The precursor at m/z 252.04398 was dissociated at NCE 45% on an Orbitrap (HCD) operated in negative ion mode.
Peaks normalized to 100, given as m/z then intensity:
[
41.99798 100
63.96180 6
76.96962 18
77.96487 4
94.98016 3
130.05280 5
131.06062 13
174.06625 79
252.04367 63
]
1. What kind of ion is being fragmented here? [M-H]-
2. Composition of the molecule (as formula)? C10H11N3O3S
3. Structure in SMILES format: Cc1[nH]nc2ccc(C(=O)NS(C)(=O)=O)cc12
